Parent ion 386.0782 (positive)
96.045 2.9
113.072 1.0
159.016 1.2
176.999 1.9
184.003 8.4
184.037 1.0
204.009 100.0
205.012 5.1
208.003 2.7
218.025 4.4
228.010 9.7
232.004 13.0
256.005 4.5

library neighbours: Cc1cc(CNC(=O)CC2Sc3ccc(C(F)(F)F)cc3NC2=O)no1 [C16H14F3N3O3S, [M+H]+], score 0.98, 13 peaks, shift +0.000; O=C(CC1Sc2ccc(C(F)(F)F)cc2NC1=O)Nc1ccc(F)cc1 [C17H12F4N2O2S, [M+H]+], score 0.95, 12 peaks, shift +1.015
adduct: [M+H]+
candidate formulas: C16H14F3N3O3S (+0.3 ppm), C18H18ClF2NO2S (-1.5 ppm), C11H15ClF3N7OS (+2.6 ppm), C12H18Cl2FN5O4 (-2.8 ppm); 175 CHNOPSFCl formulas within 10 ppm
formula: C16H14F3N3O3S
fragments: 232.004 C9H5F3NOS+
smiles: Cc1cc(CNC(=O)CC2Sc3ccc(C(F)(F)F)cc3NC2=O)on1
instrument: Bruker timsTOF Pro 2
collision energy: 60 eV
ccs: 189.8
